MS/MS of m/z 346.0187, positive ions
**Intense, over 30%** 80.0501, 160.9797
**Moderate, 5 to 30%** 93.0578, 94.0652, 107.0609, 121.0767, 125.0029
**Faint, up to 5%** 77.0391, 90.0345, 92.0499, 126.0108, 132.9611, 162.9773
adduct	[M+H]+
neutral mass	345.0106
formula	C13H13Cl2N3O2S
diagnostic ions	77.0391 = phenyl
smiles	Cn1nc(C2CC2)cc1S(=O)(=O)Nc1c(Cl)cccc1Cl
instrument	Bruker timsTOF Pro 2
collision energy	60 eV
ccs	171.7
